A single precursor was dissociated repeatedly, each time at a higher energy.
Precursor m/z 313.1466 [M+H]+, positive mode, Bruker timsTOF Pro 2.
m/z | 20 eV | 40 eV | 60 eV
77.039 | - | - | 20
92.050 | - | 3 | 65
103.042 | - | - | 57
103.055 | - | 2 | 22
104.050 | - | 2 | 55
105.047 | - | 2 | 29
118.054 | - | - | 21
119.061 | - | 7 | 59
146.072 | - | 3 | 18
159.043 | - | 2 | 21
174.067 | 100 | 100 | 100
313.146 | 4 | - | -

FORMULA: C17H17FN4O
SMILES: Cn1ncc(C(=O)NCCc2ccccc2F)c1-n1cccc1
